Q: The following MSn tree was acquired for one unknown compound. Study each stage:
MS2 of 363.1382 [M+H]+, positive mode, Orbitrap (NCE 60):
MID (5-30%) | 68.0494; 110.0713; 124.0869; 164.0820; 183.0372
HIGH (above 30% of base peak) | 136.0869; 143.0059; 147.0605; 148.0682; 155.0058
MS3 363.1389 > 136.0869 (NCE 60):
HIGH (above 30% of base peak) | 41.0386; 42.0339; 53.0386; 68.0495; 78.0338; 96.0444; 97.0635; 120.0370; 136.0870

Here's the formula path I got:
C18H21ClFN4O+ -(C11H11ClFNO)-> C7H10N3+
Formula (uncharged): C18H20ClFN4O. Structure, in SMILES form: Cc1nnc2n1CC(C(=O)NCC1(c3ccc(F)cc3Cl)CC1)CC2.
